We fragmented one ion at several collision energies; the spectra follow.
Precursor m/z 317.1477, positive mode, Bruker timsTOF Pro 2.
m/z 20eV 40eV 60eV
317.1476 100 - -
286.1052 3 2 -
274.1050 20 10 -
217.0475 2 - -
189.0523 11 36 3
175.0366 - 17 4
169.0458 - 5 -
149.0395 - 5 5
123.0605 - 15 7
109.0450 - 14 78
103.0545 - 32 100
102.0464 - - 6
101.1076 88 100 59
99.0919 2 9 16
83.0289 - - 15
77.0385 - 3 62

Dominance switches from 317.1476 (C15H20F3N2O2+) to 103.0545 (C8H7+) across the collision energy range.
Q: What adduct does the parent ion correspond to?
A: [M+H]+
Q: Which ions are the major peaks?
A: 274.1050 C13H15F3NO2+, 189.0523 C9H8F3O+, 175.0366 C8H6F3O+, 103.0545 C8H7+, 101.1076 C5H13N2+, 99.0919 C5H11N2+, 77.0385 C6H5+
Q: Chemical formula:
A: C15H19F3N2O2
Q: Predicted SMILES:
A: CN1CCN(C(=O)CCc2ccccc2OC(F)(F)F)CC1
Q: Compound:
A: 1-(4-methylpiperazin-1-yl)-3-[2-(trifluoromethoxy)phenyl]propan-1-one
